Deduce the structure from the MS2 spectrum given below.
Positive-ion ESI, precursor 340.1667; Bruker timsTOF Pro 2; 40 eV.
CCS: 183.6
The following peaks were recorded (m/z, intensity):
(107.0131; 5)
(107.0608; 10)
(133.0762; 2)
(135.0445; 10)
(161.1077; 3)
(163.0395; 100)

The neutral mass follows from [M+H]+ as 340.1667 - 1.0073 = 339.1594 Da.
Searched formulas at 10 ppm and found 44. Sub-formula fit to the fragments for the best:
C16H22FN3O4 0.0 ppm, 100%
C12H21N9OS +1.3 ppm, 100%
C17H26NO4P -1.5 ppm, 100%
C18H26ClNO3 -2.1 ppm, 100%
C19H21N3O3 +3.3 ppm, 100%
Tied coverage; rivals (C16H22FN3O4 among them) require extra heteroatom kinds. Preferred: C19H21N3O3, +3.3 ppm, RDBE 11.
Annotated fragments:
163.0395 C9H7O3+, loss of C10H15N3
135.0445 C8H7O2+, loss of C11H15N3O
107.0608 C6H7N2+, loss of C13H15NO3
107.0131 C6H3O2+, loss of C13H19N3O
Everything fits O=C(NC1CCN(c2ccccn2)CC1)c1ccc2c(c1)OCCO2, a C19H21N3O3 molecule.
